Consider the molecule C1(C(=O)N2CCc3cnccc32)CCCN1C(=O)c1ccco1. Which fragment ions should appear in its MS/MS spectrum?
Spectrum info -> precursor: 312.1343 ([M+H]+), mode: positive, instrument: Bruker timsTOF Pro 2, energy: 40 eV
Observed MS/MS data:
95.013 999 C5H3O2+
121.076 739 C7H9N2+
164.071 384 C9H10NO2+
